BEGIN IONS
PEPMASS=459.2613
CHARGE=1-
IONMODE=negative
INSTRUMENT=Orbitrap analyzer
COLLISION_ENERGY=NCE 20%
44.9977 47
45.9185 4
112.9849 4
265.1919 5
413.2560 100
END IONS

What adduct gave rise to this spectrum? [M+HCOO]-
Formula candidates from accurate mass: C23H34N4O3 (0.0 ppm), C22H42Cl2F2 (-0.2 ppm), C23H42O2S2 (+1.1 ppm), C16H34N10OS (-1.6 ppm); 28 CHNOPSFCl formulas within 5 ppm
Give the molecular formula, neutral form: C23H34N4O3
Precursor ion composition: C24H35N4O5-
Structure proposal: CC(=O)Nc1ccc(CNC(=O)C2CCC(NC(=O)CC3CCCCC3)CC2)cn1
